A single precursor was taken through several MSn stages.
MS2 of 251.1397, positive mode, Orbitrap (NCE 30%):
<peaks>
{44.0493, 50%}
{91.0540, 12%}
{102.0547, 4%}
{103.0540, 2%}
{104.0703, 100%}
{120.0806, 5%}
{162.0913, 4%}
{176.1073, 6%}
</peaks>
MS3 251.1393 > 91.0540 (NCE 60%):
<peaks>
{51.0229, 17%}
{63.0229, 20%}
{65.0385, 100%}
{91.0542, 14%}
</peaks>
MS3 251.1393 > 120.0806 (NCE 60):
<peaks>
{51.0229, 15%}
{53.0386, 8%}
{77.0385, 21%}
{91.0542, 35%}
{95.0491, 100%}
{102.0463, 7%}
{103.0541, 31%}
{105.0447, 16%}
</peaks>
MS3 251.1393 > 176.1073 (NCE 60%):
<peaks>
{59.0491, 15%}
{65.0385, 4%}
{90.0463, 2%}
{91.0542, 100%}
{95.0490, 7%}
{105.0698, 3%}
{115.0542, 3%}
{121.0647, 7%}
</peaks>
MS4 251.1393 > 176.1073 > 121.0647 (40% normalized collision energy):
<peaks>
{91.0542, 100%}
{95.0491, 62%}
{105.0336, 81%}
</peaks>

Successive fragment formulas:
C13H19N2O3+ -(C6H12N2O3)-> C7H7+
C13H19N2O3+ -(C5H9NO3)-> C8H10N+
C13H19N2O3+ -(C2H5NO2)-> C11H14NO+ -(C3H5N)-> C8H9O+
Which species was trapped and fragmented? [M+H]+
What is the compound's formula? C13H18N2O3
Output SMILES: COC(=O)C(C)NC(=O)C(CN)c1ccccc1
